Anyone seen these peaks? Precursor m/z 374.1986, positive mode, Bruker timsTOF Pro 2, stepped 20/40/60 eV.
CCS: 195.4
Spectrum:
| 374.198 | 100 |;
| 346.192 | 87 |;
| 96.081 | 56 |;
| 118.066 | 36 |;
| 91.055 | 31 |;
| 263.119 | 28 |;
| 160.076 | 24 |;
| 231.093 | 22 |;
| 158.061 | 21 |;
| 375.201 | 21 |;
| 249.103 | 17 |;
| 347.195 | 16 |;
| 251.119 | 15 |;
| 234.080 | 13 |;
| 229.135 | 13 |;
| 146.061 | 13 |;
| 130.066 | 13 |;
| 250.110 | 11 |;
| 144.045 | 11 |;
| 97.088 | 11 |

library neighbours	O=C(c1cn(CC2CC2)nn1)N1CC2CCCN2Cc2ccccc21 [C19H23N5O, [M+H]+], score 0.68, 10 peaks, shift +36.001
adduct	[M+H]+
formula	C22H23N5O
fragments	118.066 C8H8N+, 96.081 C6H10N+, 91.055 C7H7+
rdbe	14
smiles	Cc1ccc(-n2cc(C(=O)N3CC4CCCN4Cc4ccccc43)nn2)cc1
name	9-[1-(4-methylphenyl)-1H-1,2,3-triazole-4-carbonyl]-3,9-diazatricyclo[8.4.0.0,3,7]tetradeca-1(14),10,12-triene
